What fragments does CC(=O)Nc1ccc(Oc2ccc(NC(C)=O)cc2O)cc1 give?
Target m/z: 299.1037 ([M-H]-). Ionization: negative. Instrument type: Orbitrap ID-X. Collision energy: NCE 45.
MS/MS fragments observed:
(92.050,19) | (122.024,26) | (123.032,4) | (134.060,100) | (136.040,3) | (149.011,13) | (150.055,3) | (164.034,52) | (165.042,72) | (166.050,4) | (257.092,4) | (299.103,5)
